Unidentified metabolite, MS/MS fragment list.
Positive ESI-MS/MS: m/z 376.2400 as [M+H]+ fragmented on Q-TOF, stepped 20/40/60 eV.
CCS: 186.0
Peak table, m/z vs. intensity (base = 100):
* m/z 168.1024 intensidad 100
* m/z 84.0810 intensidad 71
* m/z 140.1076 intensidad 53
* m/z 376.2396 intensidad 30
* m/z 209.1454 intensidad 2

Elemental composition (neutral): C21H30FN3O2. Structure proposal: CCC(=O)N1CCCCC1C(=O)N1CCCN(Cc2ccc(F)cc2)CC1.
